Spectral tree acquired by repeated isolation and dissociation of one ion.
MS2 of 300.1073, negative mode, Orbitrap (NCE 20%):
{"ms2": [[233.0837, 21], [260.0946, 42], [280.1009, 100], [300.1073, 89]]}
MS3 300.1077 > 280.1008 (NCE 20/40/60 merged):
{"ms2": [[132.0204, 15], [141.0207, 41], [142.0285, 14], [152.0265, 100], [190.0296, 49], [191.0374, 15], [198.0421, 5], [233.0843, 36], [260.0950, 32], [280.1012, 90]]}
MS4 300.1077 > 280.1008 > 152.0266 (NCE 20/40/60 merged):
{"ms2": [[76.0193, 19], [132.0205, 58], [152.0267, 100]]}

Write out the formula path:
C12H13F3N5O- -(FH)-> C12H12F2N5O- -(C6H9FN2)-> C6H3FN3O-
adduct	[M-H]-
formula	C12H14F3N5O
smiles	Cc1[nH]nc(C(F)(F)F)c1C(=O)Nc1cnn(C(C)C)c1
